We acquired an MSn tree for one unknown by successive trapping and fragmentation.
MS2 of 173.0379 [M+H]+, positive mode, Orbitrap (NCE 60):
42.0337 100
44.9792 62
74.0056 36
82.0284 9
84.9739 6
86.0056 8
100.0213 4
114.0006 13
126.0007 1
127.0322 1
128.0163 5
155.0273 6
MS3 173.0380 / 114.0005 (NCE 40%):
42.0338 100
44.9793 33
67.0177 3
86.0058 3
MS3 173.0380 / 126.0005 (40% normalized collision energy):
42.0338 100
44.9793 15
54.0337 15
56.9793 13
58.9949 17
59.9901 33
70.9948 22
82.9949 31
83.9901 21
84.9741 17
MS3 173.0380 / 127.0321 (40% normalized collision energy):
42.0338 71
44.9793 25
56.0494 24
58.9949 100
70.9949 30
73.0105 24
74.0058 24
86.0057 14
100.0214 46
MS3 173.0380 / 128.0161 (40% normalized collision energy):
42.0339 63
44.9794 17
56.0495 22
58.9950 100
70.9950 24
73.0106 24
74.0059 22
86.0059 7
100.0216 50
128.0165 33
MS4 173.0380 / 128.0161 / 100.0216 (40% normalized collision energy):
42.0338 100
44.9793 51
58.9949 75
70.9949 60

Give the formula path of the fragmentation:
C6H9N2O2S+, minus C2H5NO gives C4H4NOS+
C6H9N2O2S+, minus CH5NO gives C5H4NOS+
C6H9N2O2S+, minus CH2O2 gives C5H7N2S+
C6H9N2O2S+, minus CH3NO gives C5H6NOS+, minus CO gives C4H6NS+
formula: C6H8N2O2S
name: 3-methyl-5-(methylamino)-1,2-thiazole-4-carboxylic acid
smiles: CNc1snc(C)c1C(=O)O
